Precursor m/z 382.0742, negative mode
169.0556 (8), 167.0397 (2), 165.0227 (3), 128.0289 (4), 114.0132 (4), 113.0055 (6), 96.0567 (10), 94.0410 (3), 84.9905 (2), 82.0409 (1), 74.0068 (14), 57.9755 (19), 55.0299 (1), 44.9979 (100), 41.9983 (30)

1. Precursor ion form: [M+HCOO]-
2. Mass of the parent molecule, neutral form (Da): 337.0764
3. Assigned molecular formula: C14H16ClN5OS
4. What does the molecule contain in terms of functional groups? urea, benzene ring, aryl chloride
5. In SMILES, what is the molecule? Cc1nnc(N2CC(NC(=O)NCc3ccc(Cl)cc3)C2)s1
6. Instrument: Orbitrap ID-X
7. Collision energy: 60% (normalized)
